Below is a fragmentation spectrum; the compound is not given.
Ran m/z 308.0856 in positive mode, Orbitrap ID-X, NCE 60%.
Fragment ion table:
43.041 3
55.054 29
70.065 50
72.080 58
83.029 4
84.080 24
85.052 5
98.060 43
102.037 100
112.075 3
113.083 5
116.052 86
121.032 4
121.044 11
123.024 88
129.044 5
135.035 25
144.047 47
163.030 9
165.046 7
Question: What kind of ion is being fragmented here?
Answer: [M+H]+
Question: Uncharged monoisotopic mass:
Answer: 307.0791
Question: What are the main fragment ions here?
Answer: 116.052 C5H10NS+; 102.037 C4H8NS+; 72.080 C4H10N+
Question: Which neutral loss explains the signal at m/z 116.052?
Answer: C9H5FN2O2
Question: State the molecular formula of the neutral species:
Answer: C14H14FN3O2S
Question: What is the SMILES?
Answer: c1(SCC(=O)N2CCCC2)nnc(-c2ccccc2F)o1
